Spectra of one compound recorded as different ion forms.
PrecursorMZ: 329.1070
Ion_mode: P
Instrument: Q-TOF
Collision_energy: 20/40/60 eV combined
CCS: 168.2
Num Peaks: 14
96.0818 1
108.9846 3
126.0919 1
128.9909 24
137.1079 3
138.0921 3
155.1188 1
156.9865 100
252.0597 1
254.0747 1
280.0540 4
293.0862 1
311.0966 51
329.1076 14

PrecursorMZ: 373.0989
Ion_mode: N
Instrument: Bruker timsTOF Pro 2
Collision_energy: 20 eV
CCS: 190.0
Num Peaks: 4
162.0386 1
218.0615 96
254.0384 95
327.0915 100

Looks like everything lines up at 328.0997 from 329.1070 as [M+H]+, 328.1007 from 373.0989 as [M+HCOO]- neutral.
Question: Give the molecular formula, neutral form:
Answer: C15H18ClFN2O3
Question: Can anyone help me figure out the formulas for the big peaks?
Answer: from the [M+HCOO]- precursor, 327.0915 C15H17ClFN2O3-, 254.0384 C12H10ClFNO2-
Question: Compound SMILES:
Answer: c1c(F)ccc(C(=O)N2CCCC(O)(CC(=O)NC)C2)c1Cl
